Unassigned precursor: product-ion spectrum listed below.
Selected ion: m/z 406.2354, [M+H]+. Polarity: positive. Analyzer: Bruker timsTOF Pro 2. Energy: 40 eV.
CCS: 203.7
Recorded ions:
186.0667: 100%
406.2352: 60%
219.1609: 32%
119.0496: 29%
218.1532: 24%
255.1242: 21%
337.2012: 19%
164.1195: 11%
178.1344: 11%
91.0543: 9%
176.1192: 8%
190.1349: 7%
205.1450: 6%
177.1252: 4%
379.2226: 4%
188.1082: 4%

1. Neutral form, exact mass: 405.2277
2. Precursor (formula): C22H28N7O+
3. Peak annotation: 337.2012 C20H25N4O+, 255.1242 C14H15N4O+, 219.1609 C12H19N4+, 186.0667 C10H8N3O+, 178.1344 C10H16N3+, 164.1195 C9H14N3+, 119.0496 C8H7O+, 91.0543 C7H7+
4. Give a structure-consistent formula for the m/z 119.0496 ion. C8H7O+
5. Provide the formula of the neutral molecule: C22H27N7O
6. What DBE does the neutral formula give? 13
7. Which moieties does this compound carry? amide, benzene ring, piperazine, pyrimidine
8. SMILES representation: Cc1cc(N2CCN(C(=O)c3ccc(Cn4cncn4)cc3)CC2)nc(C(C)C)n1
